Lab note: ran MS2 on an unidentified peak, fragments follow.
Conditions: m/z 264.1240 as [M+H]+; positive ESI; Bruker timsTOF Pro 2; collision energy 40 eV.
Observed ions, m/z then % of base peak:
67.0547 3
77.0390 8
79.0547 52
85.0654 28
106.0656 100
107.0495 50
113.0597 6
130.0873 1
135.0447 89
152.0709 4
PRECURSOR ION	C14H18NO4+
FRAGMENTS	135.0447 C8H7O2+, 107.0495 C7H7O+, 106.0656 C7H8N+, 85.0654 C5H9O+, 79.0547 C6H7+
FORMULA	C14H17NO4
SMILES	O=C(NC(C(=O)O)c1ccccc1)C1CCCOC1
